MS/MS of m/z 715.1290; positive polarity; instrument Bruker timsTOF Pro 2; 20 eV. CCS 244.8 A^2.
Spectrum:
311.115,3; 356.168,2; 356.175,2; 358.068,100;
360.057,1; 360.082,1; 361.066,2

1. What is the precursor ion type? [2M+H]+
2. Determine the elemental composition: C17H15N3O2S2
3. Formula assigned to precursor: C34H31N6O4S4+
